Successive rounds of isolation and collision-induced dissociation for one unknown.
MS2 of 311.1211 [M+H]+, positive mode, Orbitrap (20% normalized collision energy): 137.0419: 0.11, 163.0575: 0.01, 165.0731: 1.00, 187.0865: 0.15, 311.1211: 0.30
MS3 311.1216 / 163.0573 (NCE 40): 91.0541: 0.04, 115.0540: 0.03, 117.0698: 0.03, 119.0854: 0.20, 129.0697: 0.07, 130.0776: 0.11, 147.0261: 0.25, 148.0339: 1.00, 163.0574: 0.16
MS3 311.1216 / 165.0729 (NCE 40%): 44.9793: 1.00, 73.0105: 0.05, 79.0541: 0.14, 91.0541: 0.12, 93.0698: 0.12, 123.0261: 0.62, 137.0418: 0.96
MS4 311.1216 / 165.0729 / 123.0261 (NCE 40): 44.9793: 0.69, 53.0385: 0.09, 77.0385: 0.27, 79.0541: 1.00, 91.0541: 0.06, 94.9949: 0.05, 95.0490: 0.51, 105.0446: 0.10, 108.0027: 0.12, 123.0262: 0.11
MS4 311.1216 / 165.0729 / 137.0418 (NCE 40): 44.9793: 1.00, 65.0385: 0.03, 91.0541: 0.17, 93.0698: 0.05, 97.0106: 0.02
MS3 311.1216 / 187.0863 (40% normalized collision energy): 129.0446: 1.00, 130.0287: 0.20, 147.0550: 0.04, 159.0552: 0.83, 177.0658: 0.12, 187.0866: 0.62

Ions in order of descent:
C18H19N2OS+, minus C8H8N2O gives C10H11S+
C18H19N2OS+, minus C8H6N2O gives C10H13S+, minus C3H6 gives C7H7S+
C18H19N2OS+, minus C8H6N2O gives C10H13S+, minus C2H4 gives C8H9S+
C18H19N2OS+, minus C7H8S gives C11H11N2O+
Question: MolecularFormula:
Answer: C18H18N2OS
Question: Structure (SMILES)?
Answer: Cc1ccc(SCCCn2cnc3ccccc3c2=O)cc1
